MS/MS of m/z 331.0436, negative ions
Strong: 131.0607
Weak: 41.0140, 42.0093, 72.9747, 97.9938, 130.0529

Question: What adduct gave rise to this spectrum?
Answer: [M-H]-
Question: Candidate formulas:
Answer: C10H17ClO10 (-0.4 ppm), C12H13F5O3S (+1.0 ppm), C10H16ClF2N2O4P (+1.4 ppm), C13H12N6OS2 (-1.6 ppm), C17H13FO4S (-3.0 ppm); 51 CHNOPSFCl formulas within 5 ppm
Question: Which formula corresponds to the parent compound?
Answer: C13H12N6OS2
Question: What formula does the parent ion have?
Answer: C13H11N6OS2-
Question: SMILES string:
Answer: Cc1ccc(-n2nnnc2SCC(=O)Nc2nccs2)cc1
Question: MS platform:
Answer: Orbitrap ID-X
Question: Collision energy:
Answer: NCE 60
